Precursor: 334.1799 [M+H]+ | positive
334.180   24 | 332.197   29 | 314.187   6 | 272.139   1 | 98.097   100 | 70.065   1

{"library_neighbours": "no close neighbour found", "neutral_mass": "333.1720", "formula": "C17H24ClN5", "fragments": "98.097 C6H12N+", "groups": "tertiary amine, nitrile, pyridine, piperidine, piperazine, aryl chloride", "smiles": "Cc1c(Cl)cnc(N2CCN(C3CCCN(C)C3)CC2)c1C#N", "instrument": "Bruker timsTOF Pro 2", "collision_energy": "20 eV", "ccs": "180.8"}
